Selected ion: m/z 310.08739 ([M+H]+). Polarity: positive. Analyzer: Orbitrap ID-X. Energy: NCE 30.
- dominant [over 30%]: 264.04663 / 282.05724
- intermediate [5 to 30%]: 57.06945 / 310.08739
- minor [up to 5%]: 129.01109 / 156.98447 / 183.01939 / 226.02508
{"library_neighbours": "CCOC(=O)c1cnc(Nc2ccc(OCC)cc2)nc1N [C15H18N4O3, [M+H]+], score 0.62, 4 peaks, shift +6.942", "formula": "C15H13F2NO4", "neutral_losses": "C2H4 (ethylene) to 282.05724, C2H6O (ethanol) to 264.04663", "smiles": "c12cc(F)c(F)c3c1n(cc(C(=O)OCC)c2=O)C(C)CO3"}
